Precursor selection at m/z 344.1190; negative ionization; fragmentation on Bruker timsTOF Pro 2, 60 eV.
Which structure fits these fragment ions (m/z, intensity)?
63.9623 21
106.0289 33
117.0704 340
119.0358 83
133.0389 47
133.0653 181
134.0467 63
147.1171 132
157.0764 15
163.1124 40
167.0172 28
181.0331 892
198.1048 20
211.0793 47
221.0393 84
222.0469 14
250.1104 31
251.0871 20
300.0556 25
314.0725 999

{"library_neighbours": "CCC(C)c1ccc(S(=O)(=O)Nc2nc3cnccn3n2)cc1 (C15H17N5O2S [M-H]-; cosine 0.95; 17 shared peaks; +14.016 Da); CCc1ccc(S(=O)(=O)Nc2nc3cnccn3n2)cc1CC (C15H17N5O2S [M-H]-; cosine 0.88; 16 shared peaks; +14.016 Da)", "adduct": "[M-H]-", "formula": "C16H19N5O2S", "precursor_ion": "C16H18N5O2S-", "smiles": "c1nccn2nc(NS(=O)(=O)c3ccc(C(C)(C)CC)cc3)nc12"}
